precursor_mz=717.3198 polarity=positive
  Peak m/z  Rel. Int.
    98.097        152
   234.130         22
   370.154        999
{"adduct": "[2M+Na]+", "formula": "C18H22FN3O3", "groups": "amide; methoxy; benzene ring; aryl fluoride", "smiles": "c1(C2CCCCCN2C(=O)Cc2ccccc2F)noc(COC)n1", "name": "2-(2-fluorophenyl)-1-{2-[5-(methoxymethyl)-1,2,4-oxadiazol-3-yl]azepan-1-yl}ethan-1-one", "instrument": "Bruker timsTOF Pro 2", "collision_energy": "stepped 20/40/60 eV", "ccs": "248.5"}
